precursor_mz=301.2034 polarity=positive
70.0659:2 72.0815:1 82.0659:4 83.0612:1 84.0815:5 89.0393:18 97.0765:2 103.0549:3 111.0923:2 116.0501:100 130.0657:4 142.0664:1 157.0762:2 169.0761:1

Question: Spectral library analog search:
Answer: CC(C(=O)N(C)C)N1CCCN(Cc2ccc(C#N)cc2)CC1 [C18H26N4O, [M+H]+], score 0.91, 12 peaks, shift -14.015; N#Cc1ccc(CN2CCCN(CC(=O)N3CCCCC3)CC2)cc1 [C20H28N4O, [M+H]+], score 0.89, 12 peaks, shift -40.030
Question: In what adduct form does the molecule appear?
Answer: [M+H]+
Question: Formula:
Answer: C17H24N4O
Question: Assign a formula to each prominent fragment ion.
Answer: 130.0657 C9H8N+; 116.0501 C8H6N+; 89.0393 C7H5+; 84.0815 C5H10N+; 82.0659 C5H8N+
Question: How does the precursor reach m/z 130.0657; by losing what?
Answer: C8H17N3O
Question: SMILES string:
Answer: CN(C)C(=O)CN1CCCN(Cc2cccc(C#N)c2)CC1
Question: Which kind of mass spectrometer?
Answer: Bruker timsTOF Pro 2
Question: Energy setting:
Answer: 60 eV
Question: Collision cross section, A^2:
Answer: 171.9
